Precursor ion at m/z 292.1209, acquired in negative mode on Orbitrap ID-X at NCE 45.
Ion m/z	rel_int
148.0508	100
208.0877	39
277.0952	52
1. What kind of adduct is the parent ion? [M-H]-
2. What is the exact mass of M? 293.1277
3. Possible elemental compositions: C16H15N5O (+1.8 ppm), C12H20FNO6 (+2.4 ppm), C16H23NS2 (+3.4 ppm), C14H20N3O2P (-3.9 ppm), C8H19N7O3S (+4.0 ppm); 11 CHNOPSFCl formulas within 5 ppm
4. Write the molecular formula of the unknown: C16H15N5O
5. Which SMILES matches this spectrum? Cc1ccc2ncnc(N3Cc4nc(C)[nH]c(=O)c4C3)c2c1
